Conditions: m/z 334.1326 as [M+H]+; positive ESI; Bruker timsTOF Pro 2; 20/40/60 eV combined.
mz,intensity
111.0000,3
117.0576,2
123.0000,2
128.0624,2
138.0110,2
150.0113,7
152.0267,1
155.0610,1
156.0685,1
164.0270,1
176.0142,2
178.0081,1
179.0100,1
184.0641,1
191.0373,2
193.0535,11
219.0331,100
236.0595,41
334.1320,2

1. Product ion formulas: 236.0595 C11H11ClN3O+, 219.0331 C11H8ClN2O+, 193.0535 C10H10ClN2+
2. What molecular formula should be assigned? C17H20ClN3O2
3. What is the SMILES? Cc1nn(-c2ccc(Cl)cc2)cc1C(=O)NC1(C)CCOCC1
4. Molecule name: 1-(4-chlorophenyl)-3-methyl-N-(4-methyloxan-4-yl)-1H-pyrazole-4-carboxamide
